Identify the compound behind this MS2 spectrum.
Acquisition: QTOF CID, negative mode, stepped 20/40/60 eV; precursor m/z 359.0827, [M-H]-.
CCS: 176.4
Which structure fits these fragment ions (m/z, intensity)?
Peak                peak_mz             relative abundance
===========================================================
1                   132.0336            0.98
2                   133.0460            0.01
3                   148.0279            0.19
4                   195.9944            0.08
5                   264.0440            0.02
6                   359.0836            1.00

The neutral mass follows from [M-H]- as 359.0827 + 1.0073 = 360.0900 Da.
Formula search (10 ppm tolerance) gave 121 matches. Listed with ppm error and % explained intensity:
C16H13F5N2O2 +0.7 ppm, 100%
C16H16N4O4S +2.1 ppm, 100%
C13H14F6N2O3 -2.5 ppm, 100%
Fragment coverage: C16H16N4O4S equals C16H13F5N2O2. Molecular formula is C16H16N4O4S (+2.1 ppm, RDBE 11).
Major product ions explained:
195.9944 C7H4N2O3S-, loss of C9H11N2O
132.0336 C7H4N2O-, loss of C9H11N2O3S
ID: O=c1[nH]c2ccc(S(=O)(=O)N3CCC(Oc4cccnc4)C3)cc2[nH]1  FORMULA: C16H16N4O4S
